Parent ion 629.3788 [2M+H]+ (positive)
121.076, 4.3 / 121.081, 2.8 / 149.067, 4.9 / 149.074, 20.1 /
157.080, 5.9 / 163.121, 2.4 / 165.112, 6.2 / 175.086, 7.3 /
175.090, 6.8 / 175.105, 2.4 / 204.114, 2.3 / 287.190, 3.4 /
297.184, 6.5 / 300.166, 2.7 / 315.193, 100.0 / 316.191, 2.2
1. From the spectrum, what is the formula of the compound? C16H22N6O
2. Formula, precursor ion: C32H45N12O2+
3. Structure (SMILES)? CC(C)c1nnc2n1CCN(C(=O)c1ccnc(N(C)C)c1)C2
4. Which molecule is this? N,N-dimethyl-4-[3-(propan-2-yl)-5H,6H,7H,8H-[1,2,4]triazolo[4,3-a]pyrazine-7-carbonyl]pyridin-2-amine
5. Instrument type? Bruker timsTOF Pro 2
6. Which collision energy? 60 eV
7. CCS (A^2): 252.8
